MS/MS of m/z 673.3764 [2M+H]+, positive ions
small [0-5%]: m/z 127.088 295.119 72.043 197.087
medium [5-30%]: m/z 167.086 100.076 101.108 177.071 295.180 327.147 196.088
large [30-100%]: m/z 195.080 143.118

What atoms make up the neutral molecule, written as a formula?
C21H24N2O2
Anyone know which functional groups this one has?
amide, benzene ring
Predicted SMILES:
c1(C2CC2C(=O)N2CCCN(C(C)=O)CC2)ccc2ccccc2c1
Instrument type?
Bruker timsTOF Pro 2
Collision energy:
60 eV
CCS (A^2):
249.5
